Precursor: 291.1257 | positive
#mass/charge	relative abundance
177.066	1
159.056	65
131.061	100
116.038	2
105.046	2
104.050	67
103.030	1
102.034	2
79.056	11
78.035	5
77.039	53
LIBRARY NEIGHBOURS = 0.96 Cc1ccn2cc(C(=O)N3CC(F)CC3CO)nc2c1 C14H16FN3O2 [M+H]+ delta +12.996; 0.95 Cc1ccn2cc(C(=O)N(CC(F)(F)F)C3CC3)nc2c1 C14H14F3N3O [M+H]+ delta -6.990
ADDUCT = [M+H]+
CANDIDATE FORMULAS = C14H15FN4O2 (+1.8 ppm), C14H23FOS2 (+3.4 ppm), C11H19ClF4N2 (+3.9 ppm), C13H19FO6 (+6.4 ppm), C17H22S2 (+7.3 ppm); 31 CHNOPSFCl formulas within 10 ppm
FORMULA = C14H15FN4O2
GROUPS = amide; pyridine; pyrrolidine; imidazole
SMILES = c1(C)ccn2cc(C(=O)N3CC(F)CC3C(N)=O)nc2c1
INSTRUMENT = Bruker timsTOF Pro 2
COLLISION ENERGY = 60 eV
CCS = 165.5
